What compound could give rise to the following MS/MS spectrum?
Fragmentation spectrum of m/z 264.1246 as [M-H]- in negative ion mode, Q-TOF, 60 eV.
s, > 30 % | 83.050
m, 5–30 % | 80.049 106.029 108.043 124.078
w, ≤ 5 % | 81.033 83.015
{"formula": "C14H19NO4", "groups": "carboxylic acid; amide; pyrrolidine", "smiles": "O=C(C1CC2CC2C1)N1CC2CCOC2(C(=O)O)C1"}
